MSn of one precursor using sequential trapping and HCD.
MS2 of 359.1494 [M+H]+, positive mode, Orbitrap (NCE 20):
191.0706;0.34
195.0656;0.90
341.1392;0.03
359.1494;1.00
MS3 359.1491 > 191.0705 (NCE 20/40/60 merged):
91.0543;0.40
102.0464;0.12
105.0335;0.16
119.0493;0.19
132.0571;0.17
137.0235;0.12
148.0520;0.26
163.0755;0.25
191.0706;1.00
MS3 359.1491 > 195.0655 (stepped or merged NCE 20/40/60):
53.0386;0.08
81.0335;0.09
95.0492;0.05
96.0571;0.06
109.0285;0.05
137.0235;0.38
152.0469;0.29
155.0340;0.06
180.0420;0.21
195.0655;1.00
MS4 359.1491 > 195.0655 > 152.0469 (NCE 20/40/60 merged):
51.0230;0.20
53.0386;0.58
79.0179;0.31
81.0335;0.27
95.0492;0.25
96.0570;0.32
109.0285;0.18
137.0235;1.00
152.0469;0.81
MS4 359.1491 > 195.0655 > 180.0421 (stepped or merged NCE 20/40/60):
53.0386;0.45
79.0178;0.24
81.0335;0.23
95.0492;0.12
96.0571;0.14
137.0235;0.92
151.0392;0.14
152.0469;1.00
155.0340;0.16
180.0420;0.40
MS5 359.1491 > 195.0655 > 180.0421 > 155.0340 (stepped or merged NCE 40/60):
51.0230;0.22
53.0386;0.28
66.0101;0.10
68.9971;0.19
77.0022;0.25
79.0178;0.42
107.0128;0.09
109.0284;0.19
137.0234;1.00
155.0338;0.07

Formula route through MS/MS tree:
C20H23O6+ -(C9H12O3)-> C11H11O3+
C20H23O6+ -(C10H12O2)-> C10H11O4+ -(C2H3O)-> C8H8O3+
C20H23O6+ -(C10H12O2)-> C10H11O4+ -(CH3)-> C9H8O4+ -(C2H)-> C7H7O4+
{"formula": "C20H22O6", "class": "Phenylpropanoids and polyketides / Linear 1,3-diarylpropanoids", "smiles": "COc1cc(OC)c(C(=O)C=Cc2ccc(OC)c(OC)c2)c(OC)c1", "name": "3,4,2',4',6'-PENTAMETHOXYCHALCONE"}
